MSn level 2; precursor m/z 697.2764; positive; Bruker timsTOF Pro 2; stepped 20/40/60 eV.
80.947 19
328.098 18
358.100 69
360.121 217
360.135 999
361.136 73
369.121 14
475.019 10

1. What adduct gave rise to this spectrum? [2M+Na]+
2. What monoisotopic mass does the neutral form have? 337.1426
3. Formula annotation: C19H19N3O3
